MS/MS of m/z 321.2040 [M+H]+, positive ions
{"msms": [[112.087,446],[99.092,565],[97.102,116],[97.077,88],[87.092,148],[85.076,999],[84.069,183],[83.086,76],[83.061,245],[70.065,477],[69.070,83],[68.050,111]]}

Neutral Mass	320.1961
Formula	C15H24N6O2
Fragments	99.092 C5H11N2+; 85.076 C4H9N2+; 70.065 C4H8N+
Smiles	O=C(CC1CCCCC1)N1CCN(C(=O)Cn2cnnn2)CC1
Name	1-[4-(2-cyclohexylacetyl)piperazin-1-yl]-2-(1H-1,2,3,4-tetrazol-1-yl)ethan-1-one
Instrument	Bruker timsTOF Pro 2
Collision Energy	60 eV
Ccs	174.6
